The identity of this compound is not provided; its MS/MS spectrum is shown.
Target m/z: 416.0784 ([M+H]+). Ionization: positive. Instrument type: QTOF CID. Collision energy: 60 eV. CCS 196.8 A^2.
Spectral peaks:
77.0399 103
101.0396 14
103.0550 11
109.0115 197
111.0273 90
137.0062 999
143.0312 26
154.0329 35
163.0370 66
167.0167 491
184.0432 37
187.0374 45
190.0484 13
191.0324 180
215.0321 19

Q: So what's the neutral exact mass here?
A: 415.0701
Q: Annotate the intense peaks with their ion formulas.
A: 187.0374 C9H6F3O+; 184.0432 C8H10NO2S+; 167.0167 C8H7O2S+; 163.0370 C7H6F3O+
Q: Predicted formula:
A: C18H16F3NO5S
Q: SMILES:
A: O=C(O)CC(NC(=O)c1cc2c(s1)CCOC2)c1ccc(OC(F)(F)F)cc1
